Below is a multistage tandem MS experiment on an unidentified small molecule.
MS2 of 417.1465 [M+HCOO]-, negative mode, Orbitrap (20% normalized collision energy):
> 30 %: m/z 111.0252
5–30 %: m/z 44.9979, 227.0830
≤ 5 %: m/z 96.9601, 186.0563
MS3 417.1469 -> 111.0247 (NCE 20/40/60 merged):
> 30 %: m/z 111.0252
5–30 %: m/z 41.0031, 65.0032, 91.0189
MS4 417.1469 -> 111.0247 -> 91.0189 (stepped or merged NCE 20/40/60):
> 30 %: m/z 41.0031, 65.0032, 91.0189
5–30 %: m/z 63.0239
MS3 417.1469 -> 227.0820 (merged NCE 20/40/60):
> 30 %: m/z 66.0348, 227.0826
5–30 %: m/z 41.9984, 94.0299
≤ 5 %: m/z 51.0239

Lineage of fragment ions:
C21H22FN2O6- -(C15H18N2O5)-> C6H4FO- -(FH)-> C6H3O-
C21H22FN2O6- -(C8H11FO4)-> C13H11N2O2-
Which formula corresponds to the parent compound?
C20H21FN2O4
Annotation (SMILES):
COC(=O)C1CC(Oc2ccccc2F)CN1C(=O)Nc1cccc(C)c1
